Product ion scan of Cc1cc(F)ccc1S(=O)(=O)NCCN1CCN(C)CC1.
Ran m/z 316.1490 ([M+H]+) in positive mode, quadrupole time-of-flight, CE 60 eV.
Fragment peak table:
m/z:109.045 | i:100; m/z:70.065 | i:31; m/z:83.029 | i:19; m/z:98.084 | i:14; m/z:113.107 | i:12; m/z:84.081 | i:12; m/z:97.076 | i:8; m/z:111.092 | i:5; m/z:112.099 | i:4; m/z:83.060 | i:4; m/z:82.065 | i:3; m/z:127.123 | i:2
Collision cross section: 167.9
